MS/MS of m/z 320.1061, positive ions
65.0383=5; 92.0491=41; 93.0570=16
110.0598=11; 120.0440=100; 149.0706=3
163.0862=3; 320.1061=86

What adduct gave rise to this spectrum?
[M+H]+
Formulas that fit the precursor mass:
C15H17N3O3S (-0.7 ppm), C10H24Cl2N3O2P (+1.6 ppm), C10H20F2NO6P (-2.5 ppm), C12H15F2N3O5 (+2.7 ppm), C15H15ClFN5 (-3.7 ppm); 30 CHNOPSFCl formulas within 5 ppm
Elemental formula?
C15H17N3O3S
Assigned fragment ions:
120.0440 C7H6NO+; 93.0570 C6H7N+; 92.0491 C6H6N+
Double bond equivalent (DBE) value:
9
Compound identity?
N-(2-Benzenesulfonylamino-ethyl)-6-methyl-nicotinamide
Inferred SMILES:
Cc1ccc(C(=O)NCCNS(=O)(=O)c2ccccc2)cn1
MS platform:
Orbitrap ID-X
Collision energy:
merged NCE 20/45/60
